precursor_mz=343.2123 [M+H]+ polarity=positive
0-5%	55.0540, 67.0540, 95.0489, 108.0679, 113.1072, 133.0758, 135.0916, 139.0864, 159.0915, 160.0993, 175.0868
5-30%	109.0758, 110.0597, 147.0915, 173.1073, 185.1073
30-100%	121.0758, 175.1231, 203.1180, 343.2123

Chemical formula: C19H26N4O2. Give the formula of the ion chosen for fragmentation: C19H27N4O2+. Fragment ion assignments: 203.1180 C12H15N2O+, 175.1231 C11H15N2+, 121.0758 C7H9N2+. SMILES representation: Cc1ccc(N2CCC(C(=O)N3CCN(C4CC4)C(=O)C3)CC2)nc1. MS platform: Orbitrap ID-X. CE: NCE 20/45/60 merged.
